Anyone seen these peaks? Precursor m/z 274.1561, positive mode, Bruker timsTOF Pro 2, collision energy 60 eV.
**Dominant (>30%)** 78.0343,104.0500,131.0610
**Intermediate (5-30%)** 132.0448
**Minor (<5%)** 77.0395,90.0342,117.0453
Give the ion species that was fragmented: [M+H]+. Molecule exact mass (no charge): 273.1477. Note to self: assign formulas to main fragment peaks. 131.0610 C8H7N2+, 104.0500 C7H6N+, 78.0343 C5H4N+. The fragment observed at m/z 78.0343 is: C5H4N+. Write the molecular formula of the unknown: C15H19N3O2. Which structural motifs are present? amide; pyridine; pyrazole. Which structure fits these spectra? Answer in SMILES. CC1CN(C(=O)Cc2cnn3ccccc23)CCCO1.
